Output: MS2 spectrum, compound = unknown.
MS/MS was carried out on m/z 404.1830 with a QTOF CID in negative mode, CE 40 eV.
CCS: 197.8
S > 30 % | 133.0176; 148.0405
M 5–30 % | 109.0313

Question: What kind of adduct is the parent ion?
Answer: [M+HCOO]-
Question: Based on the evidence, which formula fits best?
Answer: C19H25N3O4
Question: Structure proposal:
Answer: C1CCCCN1C(=O)CNC(=O)CCCOc1ccc(C#N)cc1OC
